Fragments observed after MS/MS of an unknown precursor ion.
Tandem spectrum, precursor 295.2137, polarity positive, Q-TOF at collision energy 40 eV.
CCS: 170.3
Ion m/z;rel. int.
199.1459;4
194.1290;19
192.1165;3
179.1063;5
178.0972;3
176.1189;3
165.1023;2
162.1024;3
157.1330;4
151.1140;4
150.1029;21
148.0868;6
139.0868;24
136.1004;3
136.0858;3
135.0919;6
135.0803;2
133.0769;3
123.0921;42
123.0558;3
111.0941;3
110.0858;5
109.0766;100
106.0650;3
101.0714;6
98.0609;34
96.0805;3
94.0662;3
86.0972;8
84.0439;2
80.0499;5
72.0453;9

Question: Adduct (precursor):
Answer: [M+H]+
Question: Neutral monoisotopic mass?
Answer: 294.2056
Question: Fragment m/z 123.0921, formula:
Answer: C7H11N2+
Question: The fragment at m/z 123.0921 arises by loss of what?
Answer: C8H16N2O2
Question: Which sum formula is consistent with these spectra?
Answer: C15H26N4O2
Question: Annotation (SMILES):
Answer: CCC(C)NC(=O)CN1CCOCC1c1c(C)n[nH]c1C
